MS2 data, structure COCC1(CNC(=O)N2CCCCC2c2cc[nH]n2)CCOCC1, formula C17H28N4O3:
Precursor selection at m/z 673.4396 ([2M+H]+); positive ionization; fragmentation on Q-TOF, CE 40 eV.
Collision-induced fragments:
BEGIN PEAKS
> 135.0913	26 (C8H11N2+)
> 152.1167	100 (C8H14N3+)
> 153.1157	10
> 337.2240	7 (C17H29N4O3+)
END PEAKS
